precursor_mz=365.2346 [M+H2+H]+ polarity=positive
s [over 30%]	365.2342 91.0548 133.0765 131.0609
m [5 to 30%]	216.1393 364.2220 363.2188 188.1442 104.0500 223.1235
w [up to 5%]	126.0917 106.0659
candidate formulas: C22H26N4O (+2.8 ppm), C16H28F2N4O3 (-3.5 ppm), C15H23FN10 (+7.1 ppm), C16H31ClN4O3 (+8.8 ppm), C15H31N4O4P (+9.3 ppm); 35 CHNOPSFCl formulas within 10 ppm
formula: C22H26N4O
precursor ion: C22H29N4O+
smiles: CC1(C(=O)NCc2cnn3ccccc23)CCN(Cc2ccccc2)CC1
instrument: Bruker timsTOF Pro 2
collision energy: stepped 20/40/60 eV
ccs: 191.9
